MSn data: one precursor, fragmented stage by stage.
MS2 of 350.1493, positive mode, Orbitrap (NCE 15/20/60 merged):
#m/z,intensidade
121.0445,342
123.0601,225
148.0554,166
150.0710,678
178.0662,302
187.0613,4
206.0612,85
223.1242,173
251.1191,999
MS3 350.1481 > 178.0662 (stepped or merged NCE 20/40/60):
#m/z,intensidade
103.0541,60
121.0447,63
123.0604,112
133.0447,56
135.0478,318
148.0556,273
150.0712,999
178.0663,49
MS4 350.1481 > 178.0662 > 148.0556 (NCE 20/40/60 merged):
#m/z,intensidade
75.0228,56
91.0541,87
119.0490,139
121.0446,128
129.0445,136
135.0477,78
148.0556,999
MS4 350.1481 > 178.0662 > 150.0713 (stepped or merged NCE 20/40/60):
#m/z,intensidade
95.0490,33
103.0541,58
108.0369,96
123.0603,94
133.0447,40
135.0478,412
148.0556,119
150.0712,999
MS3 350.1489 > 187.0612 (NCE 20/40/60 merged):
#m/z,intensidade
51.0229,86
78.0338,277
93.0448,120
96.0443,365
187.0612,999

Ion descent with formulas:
C15H20F4N3O2+ -(C5H11F3N2O)-> C10H9FNO+ -(CH2O)-> C9H7FN+
C15H20F4N3O2+ -(C5H11F3N2O)-> C10H9FNO+ -(CO)-> C9H9FN+
1. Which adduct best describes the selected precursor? [M+H]+
2. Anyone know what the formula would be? C15H19F4N3O2
3. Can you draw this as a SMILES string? CCNC(=O)CNC(=O)C(NCC(F)(F)F)c1ccc(F)cc1C
